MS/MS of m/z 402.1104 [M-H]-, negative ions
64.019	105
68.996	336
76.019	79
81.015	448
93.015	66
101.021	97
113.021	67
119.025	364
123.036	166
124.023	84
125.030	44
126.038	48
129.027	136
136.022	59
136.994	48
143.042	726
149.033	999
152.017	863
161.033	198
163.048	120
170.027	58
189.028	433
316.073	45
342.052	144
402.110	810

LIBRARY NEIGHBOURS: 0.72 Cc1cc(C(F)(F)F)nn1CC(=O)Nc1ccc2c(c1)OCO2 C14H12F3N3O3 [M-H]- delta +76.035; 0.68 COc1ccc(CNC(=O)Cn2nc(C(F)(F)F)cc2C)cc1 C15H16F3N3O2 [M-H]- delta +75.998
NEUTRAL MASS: 403.1177
FORMULA: C17H20F3N3O3S
PRECURSOR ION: C17H19F3N3O3S-
FRAGMENTS: 152.017 C7H6NOS-; 149.033 C5H4F3N2-; 143.042 C6H5F2N2-
SMILES: Cc1sc(NC(=O)Cn2nc(C(F)(F)F)cc2C)c(C(=O)OC(C)C)c1C
INSTRUMENT: Orbitrap ID-X, MSn scans merged into one pseudo-MS2
COLLISION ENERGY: merged NCE 20/40/45/60
